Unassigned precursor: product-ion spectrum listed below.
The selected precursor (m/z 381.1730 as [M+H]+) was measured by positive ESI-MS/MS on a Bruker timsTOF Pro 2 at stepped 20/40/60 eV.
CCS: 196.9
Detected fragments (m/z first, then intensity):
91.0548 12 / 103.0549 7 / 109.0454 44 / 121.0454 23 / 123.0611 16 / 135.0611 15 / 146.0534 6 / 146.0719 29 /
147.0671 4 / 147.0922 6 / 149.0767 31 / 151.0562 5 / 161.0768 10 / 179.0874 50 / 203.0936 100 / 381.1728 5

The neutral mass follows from [M+H]+ as 381.1730 - 1.0073 = 380.1657 Da.
Formula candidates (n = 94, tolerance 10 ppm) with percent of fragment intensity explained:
C18H22F2N4O3 -0.7 ppm, 100%
C21H21FN4O2 +2.3 ppm, 100%
C21H29FOS2 +3.5 ppm, 89%
Peak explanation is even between C21H21FN4O2 and C18H22F2N4O3. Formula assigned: C21H21FN4O2 (+2.3 ppm, RDBE 13).
Assign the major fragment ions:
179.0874 C11H12FO+, loss of C10H10N4O
161.0768 C11H10F+, loss of C10H12N4O2
149.0767 C10H10F+, loss of C11H12N4O2
135.0611 C9H8F+, loss of C12H14N4O2
123.0611 C8H8F+, loss of C13H14N4O2
121.0454 C8H6F+, loss of C13H16N4O2
109.0454 C7H6F+, loss of C14H16N4O2; fluorobenzyl
Formula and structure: C21H21FN4O2; O=C(Cn1cc(-c2ccccc2)nn1)NC1(c2ccc(F)cc2)CCOCC1
